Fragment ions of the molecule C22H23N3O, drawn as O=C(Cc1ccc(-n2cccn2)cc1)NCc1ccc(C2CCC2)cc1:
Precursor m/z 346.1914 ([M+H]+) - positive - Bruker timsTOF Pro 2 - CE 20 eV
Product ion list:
strong (>30%): 145.1017 346.1918
medium (5-30%): 117.0703 185.0714 214.0982
weak (<5%): 318.1593
CCS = 197.7
